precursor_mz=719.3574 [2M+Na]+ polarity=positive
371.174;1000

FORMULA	C22H24N2O2
INSTRUMENT	Bruker timsTOF Pro 2
COLLISION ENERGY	40 eV
CCS	257.5
